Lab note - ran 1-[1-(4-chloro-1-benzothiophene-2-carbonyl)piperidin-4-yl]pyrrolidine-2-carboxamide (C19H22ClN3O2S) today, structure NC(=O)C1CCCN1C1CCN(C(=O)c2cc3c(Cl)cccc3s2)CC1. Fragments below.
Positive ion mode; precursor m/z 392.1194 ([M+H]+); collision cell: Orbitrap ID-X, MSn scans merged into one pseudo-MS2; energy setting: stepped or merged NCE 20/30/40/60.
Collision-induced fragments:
intense (> 30 %) | 110.0963 [C7H12N+]; 122.9996; 194.9665 [C9H4ClOS+]
moderate (5–30 %) | 67.0541 [C5H7+]; 68.0494 [C4H6N+]; 70.0650 [C4H8N+]; 132.0028 [C8H4S+]; 166.9717 [C8H4ClS+]; 184.9823; 278.0403 [C14H13ClNOS+]; 347.0977 [C18H20ClN2OS+]; 392.1193 [C19H23ClN3O2S+]
